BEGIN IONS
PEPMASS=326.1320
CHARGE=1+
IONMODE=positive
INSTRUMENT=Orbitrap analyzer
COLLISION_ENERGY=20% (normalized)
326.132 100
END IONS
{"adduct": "[M+H]+", "formula": "C18H19N3OS"}
